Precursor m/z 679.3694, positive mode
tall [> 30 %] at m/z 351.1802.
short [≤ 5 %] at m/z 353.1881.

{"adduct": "[2M+Na]+", "neutral_mass": "328.1899", "formula": "C18H24N4O2", "name": "1-(5,6-diethyl-1,2,4-triazin-3-yl)-5-(3-methoxyphenyl)pyrrolidin-3-ol", "smiles": "CCc1nnc(N2CC(O)CC2c2cccc(OC)c2)nc1CC", "instrument": "Bruker timsTOF Pro 2", "collision_energy": "20 eV", "ccs": "252.4"}
